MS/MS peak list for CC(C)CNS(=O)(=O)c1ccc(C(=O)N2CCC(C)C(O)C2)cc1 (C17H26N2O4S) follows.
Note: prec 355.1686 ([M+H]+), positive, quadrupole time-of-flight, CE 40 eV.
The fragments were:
105.0339 8 C7H5O+
120.0451 8 C7H6NO+
121.0288 13
169.0199 3 C7H7NO2S+
176.1078 83 C11H14NO+
184.0070 3 C7H6NO3S+
240.0696 100 C11H14NO3S+
